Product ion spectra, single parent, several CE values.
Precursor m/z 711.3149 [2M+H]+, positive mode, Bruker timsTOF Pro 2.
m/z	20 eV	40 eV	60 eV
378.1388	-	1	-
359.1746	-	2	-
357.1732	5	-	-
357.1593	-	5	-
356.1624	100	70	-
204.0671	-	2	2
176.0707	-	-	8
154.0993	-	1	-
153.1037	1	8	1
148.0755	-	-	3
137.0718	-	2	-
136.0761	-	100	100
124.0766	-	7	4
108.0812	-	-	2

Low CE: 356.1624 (C19H22N3O4+) most intense. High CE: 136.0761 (C8H10NO+) most intense.
1. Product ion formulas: 356.1624 C19H22N3O4+; 136.0761 C8H10NO+
2. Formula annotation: C19H21N3O4
3. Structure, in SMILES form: Cc1cc(C)c(CNC(=O)CN2C(=O)C(C)Oc3ccccc32)c(=O)[nH]1
